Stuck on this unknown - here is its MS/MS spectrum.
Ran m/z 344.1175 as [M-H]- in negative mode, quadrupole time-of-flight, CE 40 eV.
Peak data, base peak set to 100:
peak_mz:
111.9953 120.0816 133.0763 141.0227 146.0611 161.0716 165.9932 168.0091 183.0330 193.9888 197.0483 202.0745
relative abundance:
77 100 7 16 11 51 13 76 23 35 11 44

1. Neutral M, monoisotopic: 345.1244
2. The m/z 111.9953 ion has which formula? C5H3ClN-
3. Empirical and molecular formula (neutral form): C18H20ClN3O2
4. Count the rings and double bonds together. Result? 10
5. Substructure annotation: amide, benzene ring, pyridine, aryl chloride
6. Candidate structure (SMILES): CCN(CC(=O)Nc1c(C)cccc1C)C(=O)c1ccc(Cl)cn1
